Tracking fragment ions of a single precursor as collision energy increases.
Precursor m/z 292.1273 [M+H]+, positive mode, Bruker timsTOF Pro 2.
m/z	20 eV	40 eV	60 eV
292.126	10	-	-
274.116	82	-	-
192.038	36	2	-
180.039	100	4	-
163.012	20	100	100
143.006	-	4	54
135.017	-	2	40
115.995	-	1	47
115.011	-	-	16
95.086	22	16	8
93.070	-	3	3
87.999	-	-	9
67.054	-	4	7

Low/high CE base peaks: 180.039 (C5H5F3N3O+) / 163.012 (C5H2F3N2O+).
Can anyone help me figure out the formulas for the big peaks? 274.116 C12H15F3N3O+, 192.038 C6H5F3N3O+, 180.039 C5H5F3N3O+, 163.012 C5H2F3N2O+, 135.017 C4H2F3N2+, 95.086 C7H11+. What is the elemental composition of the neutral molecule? C12H16F3N3O2. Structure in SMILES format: C1(CNC(=O)c2nc[nH]c2C(F)(F)F)CCCCC1O.
